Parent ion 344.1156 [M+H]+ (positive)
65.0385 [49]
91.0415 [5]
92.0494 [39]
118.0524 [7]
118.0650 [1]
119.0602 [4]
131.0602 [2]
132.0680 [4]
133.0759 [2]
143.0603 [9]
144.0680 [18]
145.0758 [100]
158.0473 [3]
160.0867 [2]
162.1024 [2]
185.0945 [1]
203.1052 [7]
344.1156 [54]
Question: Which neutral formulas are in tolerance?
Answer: C18H18ClN3O2 (-1.3 ppm), C12H19F2NO8 (+1.3 ppm), C9H20ClFN7O2P (-1.6 ppm), C13H18ClF4N3O (+2.5 ppm), C12H18F4N3O2P (+3.1 ppm); 31 CHNOPSFCl formulas within 5 ppm
Question: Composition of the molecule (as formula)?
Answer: C18H18ClN3O2
Question: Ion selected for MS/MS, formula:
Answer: C18H19ClN3O2+
Question: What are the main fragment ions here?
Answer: 145.0758 C9H9N2+; 144.0680 C9H8N2+; 143.0603 C9H7N2+
Question: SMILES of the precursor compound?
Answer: Cc1cc(Cl)ccc1OCC(=O)NCCc1nc2ccccc2[nH]1
Question: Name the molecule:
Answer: N-[2-(1H-benzimidazol-2-yl)ethyl]-2-(4-chloro-2-methylphenoxy)acetamide
Question: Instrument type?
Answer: Orbitrap ID-X, MSn scans merged into one pseudo-MS2
Question: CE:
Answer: merged NCE 20/30/40/60
